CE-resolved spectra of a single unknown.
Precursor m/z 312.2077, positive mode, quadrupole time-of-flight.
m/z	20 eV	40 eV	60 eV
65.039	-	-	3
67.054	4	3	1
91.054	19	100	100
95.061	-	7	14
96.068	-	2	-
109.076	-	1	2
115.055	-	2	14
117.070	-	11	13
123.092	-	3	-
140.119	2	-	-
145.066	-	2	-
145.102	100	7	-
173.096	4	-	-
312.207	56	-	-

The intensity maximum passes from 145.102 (C11H13+) at low energy to 91.054 (C7H7+) at high energy.
Q: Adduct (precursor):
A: [M+H]+
Q: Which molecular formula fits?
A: C19H25N3O
Q: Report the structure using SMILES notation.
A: Cn1cc(CCCNC(=O)C2(Cc3ccccc3)CCC2)cn1
